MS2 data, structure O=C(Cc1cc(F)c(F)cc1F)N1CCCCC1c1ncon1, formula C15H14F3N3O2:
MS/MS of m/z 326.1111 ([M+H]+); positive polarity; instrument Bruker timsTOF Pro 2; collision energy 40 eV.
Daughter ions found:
84.0817 / 100% | 145.0268 / 94% | 154.0982 / 6% | 82.0659 / 2%
